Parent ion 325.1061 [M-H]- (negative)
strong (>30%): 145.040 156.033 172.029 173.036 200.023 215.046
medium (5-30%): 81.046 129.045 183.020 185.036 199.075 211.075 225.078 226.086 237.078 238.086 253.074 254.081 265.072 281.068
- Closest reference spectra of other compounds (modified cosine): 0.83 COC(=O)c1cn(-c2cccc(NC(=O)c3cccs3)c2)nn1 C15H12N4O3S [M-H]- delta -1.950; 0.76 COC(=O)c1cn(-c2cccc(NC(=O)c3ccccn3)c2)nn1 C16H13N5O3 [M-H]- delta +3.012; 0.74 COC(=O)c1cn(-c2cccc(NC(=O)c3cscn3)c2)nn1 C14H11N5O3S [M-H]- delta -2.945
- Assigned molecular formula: C15H14N6O3
- Exercise: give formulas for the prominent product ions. 185.036 C10H5N2O2-; 183.020 C10H3N2O2-; 173.036 C9H5N2O2-; 129.045 C8H5N2-; 81.046 C4H5N2-
- Structural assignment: COC(=O)c1cn(-c2cccc(NC(=O)c3ccnn3C)c2)nn1
- MS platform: Bruker timsTOF Pro 2
- Collision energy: 40 eV
- Collision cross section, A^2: 181.3
